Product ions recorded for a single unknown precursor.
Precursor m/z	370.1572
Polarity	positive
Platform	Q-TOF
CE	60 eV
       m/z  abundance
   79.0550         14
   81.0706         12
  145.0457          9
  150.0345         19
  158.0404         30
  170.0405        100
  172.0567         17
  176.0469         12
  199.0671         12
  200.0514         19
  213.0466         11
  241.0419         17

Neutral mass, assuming [M+H]+: 370.1572 - 1.0073 = 369.1499 Da.
How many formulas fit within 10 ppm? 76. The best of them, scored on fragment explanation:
C13H20FN9OS +1.0 ppm, 89%
C20H20FN3O3 +2.9 ppm, 100%
C18H17F2N7 -3.9 ppm, 86%
C10H18F3N9O3 +3.9 ppm, 92%
Most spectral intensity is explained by C20H20FN3O3; it sits at +2.9 ppm with RDBE 12.
With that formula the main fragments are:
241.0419 C13H6FN2O2+, loss of C7H15NO
213.0466 C12H6FN2O+, loss of C8H15NO2
199.0671 C12H8FN2+, loss of C8H13NO3
81.0706 C6H9+, loss of C14H12FN3O3
It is 6-(4-fluorophenyl)-N-(4-hydroxycyclohexyl)-3-methyl-[1,2]oxazolo[5,4-b]pyridine-4-carboxamide, C20H20FN3O3; SMILES string Cc1noc2nc(-c3ccc(F)cc3)cc(C(=O)NC3CCC(O)CC3)c12.
Stereochemistry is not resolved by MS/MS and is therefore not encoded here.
